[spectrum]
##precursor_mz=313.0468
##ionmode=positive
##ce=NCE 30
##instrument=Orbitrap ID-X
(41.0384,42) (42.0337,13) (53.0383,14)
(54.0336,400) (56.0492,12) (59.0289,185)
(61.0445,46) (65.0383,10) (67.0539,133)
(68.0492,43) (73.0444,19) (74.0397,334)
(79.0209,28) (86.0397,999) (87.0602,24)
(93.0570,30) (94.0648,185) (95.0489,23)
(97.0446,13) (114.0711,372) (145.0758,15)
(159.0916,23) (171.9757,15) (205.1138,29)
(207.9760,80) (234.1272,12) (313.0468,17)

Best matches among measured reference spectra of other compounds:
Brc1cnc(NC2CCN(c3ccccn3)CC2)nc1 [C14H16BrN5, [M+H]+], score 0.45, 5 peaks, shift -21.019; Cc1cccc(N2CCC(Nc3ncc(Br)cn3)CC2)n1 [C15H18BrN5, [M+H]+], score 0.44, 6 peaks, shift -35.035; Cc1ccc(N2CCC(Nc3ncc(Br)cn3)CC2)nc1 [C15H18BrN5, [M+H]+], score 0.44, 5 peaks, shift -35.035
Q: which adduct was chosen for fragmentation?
[M+H]+
Monoisotopic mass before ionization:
312.0386
Anyone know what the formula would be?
C12H14BrFN4
Identify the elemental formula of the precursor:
C12H15BrFN4+
Which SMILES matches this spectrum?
FCCCNCc1cn(-c2ccccc2Br)nn1
